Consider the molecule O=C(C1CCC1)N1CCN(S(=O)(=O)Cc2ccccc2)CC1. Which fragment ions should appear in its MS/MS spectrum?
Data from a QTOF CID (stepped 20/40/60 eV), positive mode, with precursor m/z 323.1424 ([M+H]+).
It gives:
m/z (Th) = 85.0760; 91.0546; 167.1184; 177.1391; 241.1003; 259.1809; 323.1427
Intensity = 0.04; 1.00; 0.06; 0.09; 0.05; 0.13; 0.05
CCS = 173.1
